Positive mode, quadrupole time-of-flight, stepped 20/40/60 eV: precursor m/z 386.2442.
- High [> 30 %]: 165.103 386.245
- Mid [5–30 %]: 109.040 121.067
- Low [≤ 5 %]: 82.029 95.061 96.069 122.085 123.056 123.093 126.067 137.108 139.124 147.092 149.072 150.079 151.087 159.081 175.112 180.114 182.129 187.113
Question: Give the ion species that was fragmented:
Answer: [M+H]+
Question: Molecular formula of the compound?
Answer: C22H31N3O3
Question: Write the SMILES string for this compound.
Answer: COc1ccc(C2(CNC(=O)c3cn(C)nc3C(C)(C)C)CCOCC2)cc1
